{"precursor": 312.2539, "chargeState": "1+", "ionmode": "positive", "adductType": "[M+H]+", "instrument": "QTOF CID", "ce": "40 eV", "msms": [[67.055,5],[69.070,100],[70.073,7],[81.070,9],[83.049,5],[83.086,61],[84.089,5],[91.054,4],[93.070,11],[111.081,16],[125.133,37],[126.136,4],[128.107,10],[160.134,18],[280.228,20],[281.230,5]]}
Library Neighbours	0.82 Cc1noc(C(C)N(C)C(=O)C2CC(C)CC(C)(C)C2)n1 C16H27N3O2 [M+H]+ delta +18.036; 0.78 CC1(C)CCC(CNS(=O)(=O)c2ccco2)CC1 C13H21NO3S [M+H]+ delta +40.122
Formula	C18H33NO3
Fragments	280.228 C17H30NO2+, 160.134 C8H18NO2+, 125.133 C9H17+, 83.086 C6H11+, 69.070 C5H9+
Smiles	COCC(NC(=O)C1CC(C)CC(C)(C)C1)C1CCOCC1
